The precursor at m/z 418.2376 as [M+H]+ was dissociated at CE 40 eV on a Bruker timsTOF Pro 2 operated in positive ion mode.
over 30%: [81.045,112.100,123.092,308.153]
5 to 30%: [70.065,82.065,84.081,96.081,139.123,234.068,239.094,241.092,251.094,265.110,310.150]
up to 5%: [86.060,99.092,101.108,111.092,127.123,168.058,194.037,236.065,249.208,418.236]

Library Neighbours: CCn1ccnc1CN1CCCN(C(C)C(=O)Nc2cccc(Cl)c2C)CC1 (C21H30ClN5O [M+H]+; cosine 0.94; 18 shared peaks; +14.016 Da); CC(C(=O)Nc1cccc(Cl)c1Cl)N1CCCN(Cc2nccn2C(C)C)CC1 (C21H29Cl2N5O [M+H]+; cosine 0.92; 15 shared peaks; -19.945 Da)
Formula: C22H32ClN5O
Groups: amide; tertiary amine; benzene ring; imidazole; aryl chloride
Smiles: Cc1ccc(Cl)cc1NC(=O)C(C)N1CCCN(Cc2nccn2C(C)C)CC1
